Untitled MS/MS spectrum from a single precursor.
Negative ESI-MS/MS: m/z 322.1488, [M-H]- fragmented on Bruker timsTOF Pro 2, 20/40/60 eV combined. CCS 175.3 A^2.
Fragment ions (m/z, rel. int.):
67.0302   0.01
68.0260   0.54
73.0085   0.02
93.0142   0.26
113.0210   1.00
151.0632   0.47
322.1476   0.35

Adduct [M-H]- -> M = 322.1488 + 1.0073 = 323.1561 Da
27 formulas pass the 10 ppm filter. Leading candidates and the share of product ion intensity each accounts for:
C15H19F2N5O +1.0 ppm, 100%
C12H20F3N5O2 -2.6 ppm, 99%
C13H24F2N3O2P -4.2 ppm, 99%
C11H26N5O2PS +4.9 ppm, 99%
C10H22FN7O2S +6.5 ppm, 99%
Most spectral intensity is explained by C15H19F2N5O; it sits at +1.0 ppm with RDBE 8.
Fragment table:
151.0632 C6H7N4O-, loss of C9H11F2N
113.0210 C6H3F2-, loss of C9H15N5O
93.0142 C6H2F-, loss of C9H16FN5O
68.0260 C2H2N3-, loss of C13H16F2N2O
Substructure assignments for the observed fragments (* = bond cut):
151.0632 *C(=O)NCCCn1cncn1
113.0210 *c1ccc(F)c(F)c1
68.0260 *n1cncn1
Answer: C15H19F2N5O, c1c(C(C)N(C)C(=O)NCCCn2cncn2)ccc(F)c1F
